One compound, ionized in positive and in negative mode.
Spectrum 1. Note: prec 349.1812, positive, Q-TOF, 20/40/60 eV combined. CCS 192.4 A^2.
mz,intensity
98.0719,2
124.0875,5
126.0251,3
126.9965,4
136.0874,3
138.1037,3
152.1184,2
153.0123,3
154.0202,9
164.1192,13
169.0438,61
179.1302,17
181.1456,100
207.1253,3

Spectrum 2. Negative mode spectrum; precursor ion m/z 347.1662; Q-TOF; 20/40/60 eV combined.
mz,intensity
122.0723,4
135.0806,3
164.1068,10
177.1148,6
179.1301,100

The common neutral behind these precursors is 348.1739 from 349.1812 as [M+H]+, 348.1735 from 347.1662 as [M-H]-.
Formula: C16H24N6OS
Fragments: from the [M+H]+ precursor, 181.1456 C9H17N4+; 179.1302 C9H15N4+; 169.0438 C7H9N2OS+; 164.1192 C9H14N3+; 124.0875 C6H10N3+
Smiles: CCc1nc(C2CCN(C(=O)Nc3ncc(C(C)C)s3)CC2)n[nH]1
